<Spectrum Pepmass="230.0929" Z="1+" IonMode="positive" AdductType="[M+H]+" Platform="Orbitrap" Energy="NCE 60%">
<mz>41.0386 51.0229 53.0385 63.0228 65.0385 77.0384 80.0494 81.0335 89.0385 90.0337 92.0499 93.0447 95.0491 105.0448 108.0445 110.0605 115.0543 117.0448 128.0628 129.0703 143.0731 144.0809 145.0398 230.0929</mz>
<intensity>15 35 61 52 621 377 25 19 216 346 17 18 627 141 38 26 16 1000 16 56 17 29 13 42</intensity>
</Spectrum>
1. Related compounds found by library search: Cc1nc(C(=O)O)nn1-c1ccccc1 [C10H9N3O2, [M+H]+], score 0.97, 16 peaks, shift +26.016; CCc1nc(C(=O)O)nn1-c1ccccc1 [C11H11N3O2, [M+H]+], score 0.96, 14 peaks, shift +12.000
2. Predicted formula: C12H11N3O2
3. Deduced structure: O=C(O)c1nc(C2CC2)n(-c2ccccc2)n1
